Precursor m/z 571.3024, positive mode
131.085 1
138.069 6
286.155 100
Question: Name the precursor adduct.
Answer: [2M+H]+
Question: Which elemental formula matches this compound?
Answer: C16H19N3O2
Question: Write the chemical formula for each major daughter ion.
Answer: 286.155 C16H20N3O2+
Question: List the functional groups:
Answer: amide; benzene ring; pyrazole
Question: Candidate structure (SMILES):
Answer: Cc1n[nH]c(C)c1NC(=O)c1cccc(C2CCOC2)c1
Question: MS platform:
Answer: Bruker timsTOF Pro 2
Question: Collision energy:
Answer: 40 eV
Question: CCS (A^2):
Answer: 256.6
